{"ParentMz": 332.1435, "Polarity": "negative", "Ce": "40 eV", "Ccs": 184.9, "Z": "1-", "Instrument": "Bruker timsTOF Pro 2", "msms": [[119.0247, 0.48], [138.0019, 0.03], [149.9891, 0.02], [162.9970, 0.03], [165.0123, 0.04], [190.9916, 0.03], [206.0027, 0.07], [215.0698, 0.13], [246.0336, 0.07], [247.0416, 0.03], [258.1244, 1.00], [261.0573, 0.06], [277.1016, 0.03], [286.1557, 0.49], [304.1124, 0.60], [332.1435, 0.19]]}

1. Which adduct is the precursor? [M-H]-
2. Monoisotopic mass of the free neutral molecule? 333.1511
3. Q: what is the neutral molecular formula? C17H23N3O2S
4. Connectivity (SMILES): CSc1[nH]c(=O)c(C(=O)NCC2(CC(C)C)CCC2)cc1C#N
